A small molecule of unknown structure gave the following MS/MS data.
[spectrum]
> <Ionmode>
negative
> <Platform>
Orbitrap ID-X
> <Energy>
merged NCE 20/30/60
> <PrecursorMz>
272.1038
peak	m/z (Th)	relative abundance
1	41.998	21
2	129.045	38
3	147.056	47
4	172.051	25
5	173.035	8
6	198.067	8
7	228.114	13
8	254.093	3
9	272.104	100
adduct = [M-H]-
formula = C14H15N3O3
smiles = O=C(O)CCCCNC(=O)c1ccc2nccnc2c1
